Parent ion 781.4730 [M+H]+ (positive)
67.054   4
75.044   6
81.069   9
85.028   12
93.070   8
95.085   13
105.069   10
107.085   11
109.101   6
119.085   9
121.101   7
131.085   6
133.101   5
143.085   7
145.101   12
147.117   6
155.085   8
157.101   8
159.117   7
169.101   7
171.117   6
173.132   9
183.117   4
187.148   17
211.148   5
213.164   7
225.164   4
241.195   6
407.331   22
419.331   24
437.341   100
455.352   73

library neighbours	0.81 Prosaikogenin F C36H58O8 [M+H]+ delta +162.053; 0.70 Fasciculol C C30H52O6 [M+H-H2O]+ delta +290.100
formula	C42H68O13
fragments	455.352 C30H47O3+, 437.341 C30H45O2+, 419.331 C30H43O+, 407.331 C29H43O+, 187.148 C14H19+
class	Lipids and lipid-like molecules / Prenol lipids
np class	Terpenoids > Triterpenoids > Oleanane triterpenoids
smiles	CC1OC(OC2CCC3(C)C(CCC4(C)C3C=CC3=C5CC(C)(C)CCC5(CO)C(O)CC34C)C2(C)CO)C(O)C(OC2OC(CO)C(O)C(O)C2O)C1O
name	saikosaponin B
instrument	Orbitrap ID-X
collision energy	stepped or merged NCE 15/20/60
